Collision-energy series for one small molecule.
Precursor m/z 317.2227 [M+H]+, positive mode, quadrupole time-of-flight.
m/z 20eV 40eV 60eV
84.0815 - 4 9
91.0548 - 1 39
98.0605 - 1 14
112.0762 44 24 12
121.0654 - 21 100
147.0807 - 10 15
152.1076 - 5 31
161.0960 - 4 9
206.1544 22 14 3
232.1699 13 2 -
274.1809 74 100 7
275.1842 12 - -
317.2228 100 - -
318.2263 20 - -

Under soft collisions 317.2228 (C19H29N2O2+) leads; under hard collisions 121.0654 (C8H9O+) leads.
- Which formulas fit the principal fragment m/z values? 274.1809 C17H24NO2+, 232.1699 C15H22NO+, 206.1544 C13H20NO+, 152.1076 C9H14NO+, 147.0807 C10H11O+, 121.0654 C8H9O+, 112.0762 C6H10NO+, 98.0605 C5H8NO+
- Best-fit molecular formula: C19H28N2O2
- Structure, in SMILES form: COc1cccc(CC2CCN(C(=O)C3CCNC3C)CC2)c1
- Molecule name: 4-[(3-methoxyphenyl)methyl]-1-(2-methylpyrrolidine-3-carbonyl)piperidine
